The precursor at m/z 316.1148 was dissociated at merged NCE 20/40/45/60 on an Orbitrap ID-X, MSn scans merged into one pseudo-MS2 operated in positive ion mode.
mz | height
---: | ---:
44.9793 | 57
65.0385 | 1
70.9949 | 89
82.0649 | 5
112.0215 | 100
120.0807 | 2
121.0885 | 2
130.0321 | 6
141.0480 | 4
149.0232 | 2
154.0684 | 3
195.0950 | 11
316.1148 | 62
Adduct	[M+H]+
Neutral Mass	315.1075
Formula	C13H21N3O2S2
Fragments	195.0950 C10H15N2S+; 112.0215 C5H6NS+; 44.9793 CHS+
Rdbe	5
Smiles	C1CC(NS(=O)(=O)C2CC2)CCN1Cc1csc(C)n1
